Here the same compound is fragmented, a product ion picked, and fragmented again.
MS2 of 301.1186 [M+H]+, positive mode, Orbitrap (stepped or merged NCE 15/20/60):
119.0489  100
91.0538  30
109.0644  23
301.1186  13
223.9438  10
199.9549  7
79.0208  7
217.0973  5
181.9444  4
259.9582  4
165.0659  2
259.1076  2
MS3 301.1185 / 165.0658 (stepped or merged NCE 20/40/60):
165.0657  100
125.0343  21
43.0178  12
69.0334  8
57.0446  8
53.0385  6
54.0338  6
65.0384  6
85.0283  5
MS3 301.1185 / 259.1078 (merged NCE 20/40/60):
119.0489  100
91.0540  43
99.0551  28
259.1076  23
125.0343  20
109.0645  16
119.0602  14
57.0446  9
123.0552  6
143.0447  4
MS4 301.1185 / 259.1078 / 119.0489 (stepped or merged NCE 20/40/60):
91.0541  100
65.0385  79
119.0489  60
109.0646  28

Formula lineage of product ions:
C16H17N2O4+, minus C8H8O2 gives C8H9N2O2+
C16H17N2O4+, minus C2H2O gives C14H15N2O3+, minus C6H8N2O2 gives C8H7O+
{"formula": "C16H16N2O4", "smiles": "CC(=NNC(=O)c1cccc(C)c1)c1c(O)cc(C)oc1=O"}
